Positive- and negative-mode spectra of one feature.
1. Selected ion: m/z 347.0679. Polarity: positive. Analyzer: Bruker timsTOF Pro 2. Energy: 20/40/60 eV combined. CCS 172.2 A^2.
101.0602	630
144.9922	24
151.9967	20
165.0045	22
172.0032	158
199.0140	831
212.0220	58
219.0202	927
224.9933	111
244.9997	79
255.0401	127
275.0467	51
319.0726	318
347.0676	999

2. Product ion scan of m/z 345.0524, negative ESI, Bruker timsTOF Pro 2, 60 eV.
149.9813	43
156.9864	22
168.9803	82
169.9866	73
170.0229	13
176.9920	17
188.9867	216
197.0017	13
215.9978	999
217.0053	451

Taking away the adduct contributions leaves 346.0606 from 347.0679 as [M+H]+; 346.0597 from 345.0524 as [M-H]-.
1. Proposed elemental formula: C14H13F3N2O3S
2. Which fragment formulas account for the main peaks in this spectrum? from the [M-H]- precursor, 217.0053 C8H4F3N2S-
3. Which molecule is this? rac-(2R,3R)-3-methyl-N-[4-(trifluoromethyl)-1,3-benzothiazol-2-yl]-1,4-dioxane-2-carboxamide
4. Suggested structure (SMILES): CC1OCCOC1C(=O)Nc1nc2c(C(F)(F)F)cccc2s1
